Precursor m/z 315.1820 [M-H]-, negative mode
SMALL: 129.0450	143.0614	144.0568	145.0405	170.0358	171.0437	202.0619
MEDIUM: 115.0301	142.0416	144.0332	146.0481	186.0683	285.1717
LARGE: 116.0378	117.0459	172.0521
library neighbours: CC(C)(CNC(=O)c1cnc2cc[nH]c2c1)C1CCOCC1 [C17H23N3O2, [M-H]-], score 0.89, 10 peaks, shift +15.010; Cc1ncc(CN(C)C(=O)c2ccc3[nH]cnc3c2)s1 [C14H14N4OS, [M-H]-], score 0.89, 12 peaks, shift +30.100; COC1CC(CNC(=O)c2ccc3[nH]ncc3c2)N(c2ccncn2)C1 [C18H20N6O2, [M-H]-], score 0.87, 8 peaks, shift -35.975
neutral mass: 316.1899
formula: C17H24N4O2
fragments: 285.1717 C16H21N4O-; 186.0683 C10H8N3O-; 172.0521 C9H6N3O-; 146.0481 C8H6N2O-; 144.0332 C8H4N2O-; 117.0459 C7H5N2-; 116.0378 C7H4N2-; 115.0301 C7H3N2-
smiles: CC1(C)CCN(CCNC(=O)c2ccc3[nH]c(CO)nc3c2)C1
instrument: Bruker timsTOF Pro 2
collision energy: 60 eV
ccs: 188.7
